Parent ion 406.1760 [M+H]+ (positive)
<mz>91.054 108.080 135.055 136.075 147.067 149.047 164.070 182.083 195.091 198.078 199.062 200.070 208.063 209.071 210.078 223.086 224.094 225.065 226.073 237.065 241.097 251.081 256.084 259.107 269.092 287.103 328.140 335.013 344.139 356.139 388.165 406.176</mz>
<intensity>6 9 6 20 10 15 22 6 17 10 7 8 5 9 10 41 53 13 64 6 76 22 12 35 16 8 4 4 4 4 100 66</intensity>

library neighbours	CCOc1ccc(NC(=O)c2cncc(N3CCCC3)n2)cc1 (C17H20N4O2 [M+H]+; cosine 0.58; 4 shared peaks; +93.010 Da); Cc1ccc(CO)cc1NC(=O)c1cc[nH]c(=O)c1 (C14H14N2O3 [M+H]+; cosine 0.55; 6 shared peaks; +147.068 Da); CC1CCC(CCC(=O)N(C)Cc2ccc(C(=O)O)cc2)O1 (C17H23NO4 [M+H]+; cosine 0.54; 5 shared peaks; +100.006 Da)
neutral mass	405.1689
formula	C23H23N3O4
neutral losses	H2O (water) to 388.165
name	N,N'-bis(2-methoxy-5-methylphenyl)pyridine-2,5-dicarboxamide
smiles	COc1ccc(C)cc1NC(=O)c1ccc(C(=O)Nc2cc(C)ccc2OC)nc1
instrument	Orbitrap ID-X
collision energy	stepped or merged NCE 20/30/60
